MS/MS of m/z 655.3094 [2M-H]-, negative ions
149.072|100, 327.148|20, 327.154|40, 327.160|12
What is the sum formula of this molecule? C19H21FN2O2
Write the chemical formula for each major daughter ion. 149.072 C8H9N2O-
Which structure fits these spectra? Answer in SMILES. CC(CC(=O)N1CCCc2cc[nH]c(=O)c21)Cc1cccc(F)c1
Which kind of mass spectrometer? Bruker timsTOF Pro 2
Collision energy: 40 eV
Collision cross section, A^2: 257.2
